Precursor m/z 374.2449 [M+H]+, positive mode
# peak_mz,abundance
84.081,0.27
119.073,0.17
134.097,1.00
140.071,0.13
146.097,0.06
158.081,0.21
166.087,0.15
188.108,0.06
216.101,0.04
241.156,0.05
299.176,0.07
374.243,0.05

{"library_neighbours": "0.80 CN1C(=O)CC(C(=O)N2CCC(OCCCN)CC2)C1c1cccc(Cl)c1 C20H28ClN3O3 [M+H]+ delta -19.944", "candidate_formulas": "C11H32FN9O2S (-2.0 ppm), C21H31N3O3 (+2.9 ppm), C16H32ClN7O (+5.2 ppm), C16H31F4N3O2 (+6.4 ppm); 28 CHNOPSFCl formulas within 10 ppm", "formula": "C21H31N3O3", "fragments": "134.097 C9H12N+, 119.073 C8H9N+, 84.081 C5H10N+", "groups": "amide; lactam; primary amine; benzene ring; piperidine", "smiles": "CCc1ccccc1N1CC(C(=O)N2CCC(OCCCN)CC2)CC1=O", "instrument": "Bruker timsTOF Pro 2", "collision_energy": "40 eV", "ccs": "187.3"}
